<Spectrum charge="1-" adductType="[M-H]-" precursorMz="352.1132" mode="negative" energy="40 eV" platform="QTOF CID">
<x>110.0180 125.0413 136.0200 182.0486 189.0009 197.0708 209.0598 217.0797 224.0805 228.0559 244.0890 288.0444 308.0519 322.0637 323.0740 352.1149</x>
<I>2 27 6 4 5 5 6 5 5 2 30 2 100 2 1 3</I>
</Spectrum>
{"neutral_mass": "353.1209", "precursor_ion": "C16H19FN3O3S-", "formula": "C16H20FN3O3S", "rdbe": "8", "groups": "methoxy, aniline nitrogen, sulfonamide, benzene ring, pyridine, aryl fluoride", "smiles": "CCN(CC)c1ccc(NS(=O)(=O)c2ccc(OC)cc2F)cn1"}
